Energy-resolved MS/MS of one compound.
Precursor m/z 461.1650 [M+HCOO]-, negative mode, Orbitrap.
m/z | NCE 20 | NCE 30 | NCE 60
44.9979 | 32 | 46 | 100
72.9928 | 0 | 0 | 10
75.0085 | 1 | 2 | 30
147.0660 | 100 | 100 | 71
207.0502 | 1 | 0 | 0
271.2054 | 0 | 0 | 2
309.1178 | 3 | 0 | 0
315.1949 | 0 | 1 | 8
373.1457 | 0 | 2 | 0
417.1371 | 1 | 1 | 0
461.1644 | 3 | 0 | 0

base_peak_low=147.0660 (C6H11O4-); base_peak_high=44.9979 (CHO2-)
1. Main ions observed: 147.0660 C6H11O4-; 75.0085 C2H3O3-; 72.9928 C2HO3-; 44.9979 CHO2-
2. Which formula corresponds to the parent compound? C19H28O10
3. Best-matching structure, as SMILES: CCC(C)(O)C(O)C(=O)OCc1ccc(OC2OC(CO)C(O)C(O)C2O)cc1
